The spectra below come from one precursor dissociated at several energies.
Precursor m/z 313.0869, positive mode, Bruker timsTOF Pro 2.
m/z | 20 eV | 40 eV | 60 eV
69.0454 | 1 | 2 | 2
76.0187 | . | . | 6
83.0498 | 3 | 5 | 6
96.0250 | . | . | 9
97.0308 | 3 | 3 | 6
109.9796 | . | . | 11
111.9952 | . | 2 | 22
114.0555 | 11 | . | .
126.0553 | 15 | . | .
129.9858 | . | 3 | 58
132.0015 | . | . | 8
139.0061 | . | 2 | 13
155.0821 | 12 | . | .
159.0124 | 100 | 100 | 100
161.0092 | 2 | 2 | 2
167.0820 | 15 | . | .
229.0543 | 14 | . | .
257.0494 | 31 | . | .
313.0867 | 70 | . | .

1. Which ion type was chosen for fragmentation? [M+H]+
2. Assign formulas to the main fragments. 229.0543 C10H11ClFN2O+, 167.0820 C8H11N2O2+, 159.0124 C6H5ClFN2+, 155.0821 C7H11N2O2+, 139.0061 C6H4ClN2+, 129.9858 C5H2ClFN+, 126.0553 C6H8NO2+, 111.9952 C5H3ClN+
3. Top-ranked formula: C13H14ClFN4O2
4. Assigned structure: Cc1noc(C2OCCC2CNc2ncc(Cl)cc2F)n1
